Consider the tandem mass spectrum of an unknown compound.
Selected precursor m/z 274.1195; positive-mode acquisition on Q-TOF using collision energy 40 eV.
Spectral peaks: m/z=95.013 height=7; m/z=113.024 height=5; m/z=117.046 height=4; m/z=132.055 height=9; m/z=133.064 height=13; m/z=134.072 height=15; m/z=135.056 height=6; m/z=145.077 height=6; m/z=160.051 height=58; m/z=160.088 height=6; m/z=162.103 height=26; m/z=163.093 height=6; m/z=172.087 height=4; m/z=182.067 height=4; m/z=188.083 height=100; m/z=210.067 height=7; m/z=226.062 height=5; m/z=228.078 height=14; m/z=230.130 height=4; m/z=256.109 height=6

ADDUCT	[M+H]+
FORMULA	C14H15N3O3
SMILES	CCn1ncc2ccc(NC(=O)C3(C(=O)O)CC3)cc21
